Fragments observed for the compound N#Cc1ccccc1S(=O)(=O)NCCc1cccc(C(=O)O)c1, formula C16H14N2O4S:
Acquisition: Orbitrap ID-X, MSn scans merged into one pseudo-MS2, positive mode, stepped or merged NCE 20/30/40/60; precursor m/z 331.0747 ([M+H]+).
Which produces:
51.0229 (19), 65.0385 (7), 75.0229 (6, C6H3+), 77.0385 (47, C6H5+), 79.0541 (28, C6H7+), 92.0494 (6), 95.0491 (47, C6H7O+), 102.0338 (11, C7H4N+), 102.0464 (4, C8H6+), 103.0541 (84, C8H7+), 105.0447 (9), 105.0698 (58, C8H9+), 120.0443 (18), 121.0647 (8, C8H9O+), 130.0399 (30), 131.0491 (100, C9H7O+), 149.0597 (98, C9H9O2+), 183.0224 (70, C7H7N2O2S+), 184.0064 (10), 331.0747 (36, C16H15N2O4S+)
